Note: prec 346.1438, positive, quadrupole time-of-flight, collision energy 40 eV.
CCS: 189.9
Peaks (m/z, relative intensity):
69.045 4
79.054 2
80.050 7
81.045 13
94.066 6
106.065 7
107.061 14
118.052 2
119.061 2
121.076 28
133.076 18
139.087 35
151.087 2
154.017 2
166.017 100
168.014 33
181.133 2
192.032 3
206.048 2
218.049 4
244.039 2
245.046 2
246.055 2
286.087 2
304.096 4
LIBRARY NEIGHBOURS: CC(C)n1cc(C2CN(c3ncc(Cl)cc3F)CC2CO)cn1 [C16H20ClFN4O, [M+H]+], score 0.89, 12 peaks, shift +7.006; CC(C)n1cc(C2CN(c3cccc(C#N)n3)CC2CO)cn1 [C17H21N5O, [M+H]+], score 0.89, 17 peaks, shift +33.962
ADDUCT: [M+H]+
FORMULA: C17H20ClN5O
SMILES: CC(C)n1cc(C2CN(c3ncc(C#N)cc3Cl)CC2CO)cn1
